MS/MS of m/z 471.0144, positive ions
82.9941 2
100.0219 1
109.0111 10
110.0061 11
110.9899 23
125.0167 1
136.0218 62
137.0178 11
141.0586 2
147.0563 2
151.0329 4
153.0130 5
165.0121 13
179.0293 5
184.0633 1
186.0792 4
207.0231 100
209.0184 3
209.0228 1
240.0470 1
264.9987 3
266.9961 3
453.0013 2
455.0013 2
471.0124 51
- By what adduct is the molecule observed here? [M+H]+
- What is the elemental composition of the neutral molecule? C20H15BrN4O3S
- Precursor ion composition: C20H16BrN4O3S+
- For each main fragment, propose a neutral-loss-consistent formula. 165.0121 C7H5N2OS+, 153.0130 C6H5N2OS+, 137.0178 C6H5N2S+
- RDBE: 15
- Detected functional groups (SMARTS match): amide; benzene ring; pyridine; thiophene; aryl bromide
- Give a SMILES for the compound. O=C(CCc1nnc(-c2ccsc2)o1)Nc1ccc(Oc2cccc(Br)c2)nc1
- Instrument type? Bruker timsTOF Pro 2
- Which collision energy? stepped 20/40/60 eV
- Collision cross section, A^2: 213.4
